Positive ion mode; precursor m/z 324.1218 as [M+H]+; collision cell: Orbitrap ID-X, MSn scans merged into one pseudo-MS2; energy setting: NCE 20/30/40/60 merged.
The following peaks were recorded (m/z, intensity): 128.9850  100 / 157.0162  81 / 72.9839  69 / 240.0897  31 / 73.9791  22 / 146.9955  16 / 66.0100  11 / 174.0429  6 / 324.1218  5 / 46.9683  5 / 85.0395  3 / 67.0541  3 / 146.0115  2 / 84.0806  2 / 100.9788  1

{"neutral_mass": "323.1149", "formula": "C14H18ClN5O2", "smiles": "CCn1ncc(Cl)c1C(=O)NC1CCCC1Oc1cn[nH]c1"}
